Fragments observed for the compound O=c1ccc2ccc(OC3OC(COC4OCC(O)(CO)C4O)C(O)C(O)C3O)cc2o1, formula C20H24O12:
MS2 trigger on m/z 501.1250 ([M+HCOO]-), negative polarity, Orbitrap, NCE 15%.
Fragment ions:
> 30 %: 161.024 [C9H5O3-]
5–30 %: 455.118 [C20H23O12-]
≤ 5 %: 293.087 [C11H17O9-]
